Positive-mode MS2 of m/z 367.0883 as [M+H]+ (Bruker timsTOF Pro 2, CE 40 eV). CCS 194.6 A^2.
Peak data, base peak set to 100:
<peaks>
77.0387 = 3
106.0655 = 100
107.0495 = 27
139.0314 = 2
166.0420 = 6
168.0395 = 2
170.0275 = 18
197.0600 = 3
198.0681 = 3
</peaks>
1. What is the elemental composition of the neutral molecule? C17H19ClN2O3S
2. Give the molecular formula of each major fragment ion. 198.0681 C10H13ClNO+; 170.0275 C7H8NO2S+; 166.0420 C9H9ClN+; 107.0495 C7H7O+; 106.0655 C7H8N+
3. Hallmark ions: 77.0387 = phenyl
4. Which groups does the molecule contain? tertiary amine, sulfonamide, benzene ring, morpholine, aryl chloride
5. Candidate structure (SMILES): NS(=O)(=O)c1ccc(CN2CCOC(c3ccc(Cl)cc3)C2)cc1
